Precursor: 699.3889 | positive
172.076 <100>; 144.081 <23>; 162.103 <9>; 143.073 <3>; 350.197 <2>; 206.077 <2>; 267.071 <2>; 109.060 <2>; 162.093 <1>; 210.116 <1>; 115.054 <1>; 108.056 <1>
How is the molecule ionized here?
[2M+H]+
Enter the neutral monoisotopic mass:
349.1903
Which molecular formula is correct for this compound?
C20H23N5O
Q: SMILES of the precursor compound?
O=C(NC1CCN(c2ncccn2)CC1)c1cccc(N2CC=CC2)c1
Instrument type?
Bruker timsTOF Pro 2
CE:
60 eV
CCS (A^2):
265.2
